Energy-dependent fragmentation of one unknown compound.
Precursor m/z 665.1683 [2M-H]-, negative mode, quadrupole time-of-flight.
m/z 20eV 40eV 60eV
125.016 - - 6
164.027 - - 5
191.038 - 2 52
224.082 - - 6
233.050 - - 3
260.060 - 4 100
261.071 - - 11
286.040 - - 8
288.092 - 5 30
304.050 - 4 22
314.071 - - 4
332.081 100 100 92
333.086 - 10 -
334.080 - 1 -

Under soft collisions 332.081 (C16H15ClN3O3-) leads; under hard collisions 260.060 (C13H11ClN3O-) leads.
Which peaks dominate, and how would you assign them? 332.081 C16H15ClN3O3-; 304.050 C14H11ClN3O3-; 288.092 C15H15ClN3O-; 260.060 C13H11ClN3O-; 191.038 C10H8ClN2-
Chemical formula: C16H16ClN3O3
Suggested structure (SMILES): O=C(NC1(C(=O)O)CCC1)c1cnn(Cc2ccccc2Cl)c1
